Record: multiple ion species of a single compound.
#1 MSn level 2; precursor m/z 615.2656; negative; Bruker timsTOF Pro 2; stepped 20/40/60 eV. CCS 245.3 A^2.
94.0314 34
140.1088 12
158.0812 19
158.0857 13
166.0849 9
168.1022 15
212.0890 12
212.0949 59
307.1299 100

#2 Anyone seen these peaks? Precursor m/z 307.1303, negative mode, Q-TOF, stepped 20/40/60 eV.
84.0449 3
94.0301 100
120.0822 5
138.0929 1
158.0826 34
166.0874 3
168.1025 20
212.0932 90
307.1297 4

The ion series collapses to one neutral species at 308.1364 from 615.2656 as [2M-H]-, 308.1376 from 307.1303 as [M-H]-.
FORMULA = C15H20N2O5
FRAGMENTS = from the [M-H]- precursor, 212.0932 C10H14NO4-; 168.1025 C9H14NO2-; 158.0826 C7H12NO3-; 120.0822 C8H10N-; 94.0301 C5H4NO-
SMILES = O=C(O)CN(C(=O)CCn1ccccc1=O)C1CCOCC1
